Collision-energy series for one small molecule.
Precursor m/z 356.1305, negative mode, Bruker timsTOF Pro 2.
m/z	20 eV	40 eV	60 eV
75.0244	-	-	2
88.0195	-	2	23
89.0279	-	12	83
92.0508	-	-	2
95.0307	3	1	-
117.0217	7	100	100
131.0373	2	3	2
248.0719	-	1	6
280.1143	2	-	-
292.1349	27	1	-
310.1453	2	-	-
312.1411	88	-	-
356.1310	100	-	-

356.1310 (C20H19FNO4-) is most intense at low collision energy but is overtaken by 117.0217 (C7H3NO-) at high collision energy.
ADDUCT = [M-H]-
FRAGMENTS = 312.1411 C19H19FNO2-, 117.0217 C7H3NO-
FORMULA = C20H20FNO4
SMILES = COc1ccccc1C1(CNC(=O)c2ccc(C(=O)O)cc2F)CCC1
NAME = 3-fluoro-4-({[1-(2-methoxyphenyl)cyclobutyl]methyl}carbamoyl)benzoic acid
